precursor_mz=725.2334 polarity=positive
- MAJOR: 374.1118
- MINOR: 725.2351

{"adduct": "[2M+Na]+", "neutral_mass": "351.1219", "formula": "C19H17N3O4", "instrument": "Bruker timsTOF Pro 2", "collision_energy": "20 eV", "ccs": "269.3"}
